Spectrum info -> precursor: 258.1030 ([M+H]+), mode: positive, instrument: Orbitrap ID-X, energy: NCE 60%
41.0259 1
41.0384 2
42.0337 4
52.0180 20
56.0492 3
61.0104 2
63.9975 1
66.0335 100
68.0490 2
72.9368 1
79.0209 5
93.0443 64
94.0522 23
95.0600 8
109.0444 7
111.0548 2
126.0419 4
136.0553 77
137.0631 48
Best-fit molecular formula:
C14H12FN3O
Write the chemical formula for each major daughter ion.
137.0631 C8H8FN+, 136.0553 C8H7FN+, 93.0443 C5H5N2+
Putative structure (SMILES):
c1cc2c(cc1F)CCN2C(=O)c1cc(C)ncn1
